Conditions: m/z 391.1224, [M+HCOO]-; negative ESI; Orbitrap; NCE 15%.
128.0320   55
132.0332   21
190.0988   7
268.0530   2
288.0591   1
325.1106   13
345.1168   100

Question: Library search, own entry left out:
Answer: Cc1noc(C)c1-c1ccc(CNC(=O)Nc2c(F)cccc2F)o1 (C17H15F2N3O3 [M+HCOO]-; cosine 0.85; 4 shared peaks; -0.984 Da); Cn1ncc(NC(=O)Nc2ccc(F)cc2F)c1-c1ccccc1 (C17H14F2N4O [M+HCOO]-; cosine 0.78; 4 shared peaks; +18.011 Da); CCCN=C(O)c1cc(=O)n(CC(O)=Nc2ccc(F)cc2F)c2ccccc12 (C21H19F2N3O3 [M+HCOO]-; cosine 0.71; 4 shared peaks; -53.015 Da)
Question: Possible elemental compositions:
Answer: C11H24ClFN4O3S (+0.1 ppm), C17H16F2N4O2 (+0.2 ppm), C19H20ClFN2O (-1.8 ppm), C10H13F3N10O (+4.6 ppm), C14H22F4O3S (+4.7 ppm); 41 CHNOPSFCl formulas within 5 ppm
Question: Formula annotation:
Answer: C17H16F2N4O2
Question: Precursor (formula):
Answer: C18H17F2N4O4-
Question: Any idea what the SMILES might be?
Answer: CN(C)Cc1noc2ccc(NC(=O)Nc3c(F)cccc3F)cc12
